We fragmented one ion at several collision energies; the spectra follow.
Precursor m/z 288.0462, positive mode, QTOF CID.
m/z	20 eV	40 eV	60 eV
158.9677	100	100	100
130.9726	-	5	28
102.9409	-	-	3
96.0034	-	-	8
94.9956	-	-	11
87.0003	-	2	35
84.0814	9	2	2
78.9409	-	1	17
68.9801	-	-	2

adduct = [M+H]+
fragments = 158.9677 C6H4ClOS+, 130.9726 C5H4ClS+, 94.9956 C5H3S+
formula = C12H14ClNO3S
smiles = Cc1csc(C(=O)N(C2CC2)C(C)C(=O)O)c1Cl
name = 2-[1-(3-chloro-4-methylthiophen-2-yl)-N-cyclopropylformamido]propanoic acid
